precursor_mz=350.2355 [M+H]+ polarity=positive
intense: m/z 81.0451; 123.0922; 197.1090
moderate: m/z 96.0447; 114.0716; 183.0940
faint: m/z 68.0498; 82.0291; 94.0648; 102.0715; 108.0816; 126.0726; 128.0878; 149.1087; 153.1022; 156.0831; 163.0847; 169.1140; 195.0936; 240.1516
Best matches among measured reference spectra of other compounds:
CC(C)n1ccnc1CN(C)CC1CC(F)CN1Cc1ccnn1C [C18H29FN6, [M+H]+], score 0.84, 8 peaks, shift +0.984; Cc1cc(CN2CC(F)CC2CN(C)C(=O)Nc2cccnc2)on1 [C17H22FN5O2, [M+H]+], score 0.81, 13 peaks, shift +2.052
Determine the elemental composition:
C18H28FN5O
Major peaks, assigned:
197.1090 C10H14FN2O+, 96.0447 C5H6NO+, 81.0451 C4H5N2+
double_bond_equivalents:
7
Inferred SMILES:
Cc1cc(CN2CC(F)CC2CN(C)Cc2nccn2C(C)C)on1
Which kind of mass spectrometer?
Bruker timsTOF Pro 2
CE:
40 eV
Collision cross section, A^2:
179.0
